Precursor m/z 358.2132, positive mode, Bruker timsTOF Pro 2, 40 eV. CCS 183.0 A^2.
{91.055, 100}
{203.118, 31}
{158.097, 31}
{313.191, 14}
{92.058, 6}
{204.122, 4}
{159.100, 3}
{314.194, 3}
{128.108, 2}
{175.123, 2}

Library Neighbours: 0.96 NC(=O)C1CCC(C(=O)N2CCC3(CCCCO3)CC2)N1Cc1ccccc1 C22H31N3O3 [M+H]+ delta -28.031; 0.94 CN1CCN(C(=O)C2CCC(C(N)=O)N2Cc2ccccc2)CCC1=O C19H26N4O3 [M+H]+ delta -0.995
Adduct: [M+H]+
Candidate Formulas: C14H33Cl2N5O (-0.8 ppm), C20H27N3O3 (+1.9 ppm), C20H27F4N (-5.7 ppm), C15H33FNO5P (-5.9 ppm), C15H33F2N3S2 (-6.9 ppm); 41 CHNOPSFCl formulas within 10 ppm
Formula: C20H27N3O3
Fragments: 203.118 C12H15N2O+; 158.097 C11H12N+; 91.055 C7H7+
Rdbe: 9
Smiles: c1ccccc1CN1C(C(N)=O)CCC1C(=O)N1CCOCC2(CC2)C1
